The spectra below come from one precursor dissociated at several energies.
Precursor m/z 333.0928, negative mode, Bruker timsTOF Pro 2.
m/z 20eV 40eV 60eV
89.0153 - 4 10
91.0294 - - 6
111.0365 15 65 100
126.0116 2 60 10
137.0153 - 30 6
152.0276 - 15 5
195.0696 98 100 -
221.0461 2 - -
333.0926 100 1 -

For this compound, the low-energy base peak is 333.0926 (C16H15ClFN4O-) and the high-energy base peak is 111.0365 (C5H4FN2-).
Question: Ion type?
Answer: [M-H]-
Question: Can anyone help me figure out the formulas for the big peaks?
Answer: 195.0696 C10H12ClN2-; 152.0276 C8H7ClN-; 137.0153 C6H2FN2O-; 126.0116 C6H5ClN-; 111.0365 C5H4FN2-
Question: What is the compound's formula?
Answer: C16H16ClFN4O
Question: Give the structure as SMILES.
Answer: O=C(Nc1ccncc1F)N1CCN(c2cccc(Cl)c2)CC1
